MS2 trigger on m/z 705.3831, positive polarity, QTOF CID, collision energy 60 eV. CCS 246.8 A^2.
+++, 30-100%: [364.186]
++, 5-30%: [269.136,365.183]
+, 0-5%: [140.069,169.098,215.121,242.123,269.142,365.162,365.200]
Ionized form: [2M+Na]+
Write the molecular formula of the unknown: C17H23N7O
Fragmentation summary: 364.186 C17H23N7NaO+; 269.136 C13H18N4NaO+
What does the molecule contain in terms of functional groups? amide, piperidine, pyrimidine
Report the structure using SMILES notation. O=C(CCNc1ncccn1)N1CCC(c2nnc3n2CCC3)CC1
